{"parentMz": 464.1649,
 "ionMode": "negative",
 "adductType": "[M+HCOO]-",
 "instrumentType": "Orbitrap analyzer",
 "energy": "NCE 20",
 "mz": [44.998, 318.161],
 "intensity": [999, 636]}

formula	C24H25N3O2S
precursor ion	C25H26N3O4S-
smiles	Cc1cnc2n(c1=O)C(CC(=O)NCCC(c1ccccc1)c1ccccc1)CS2
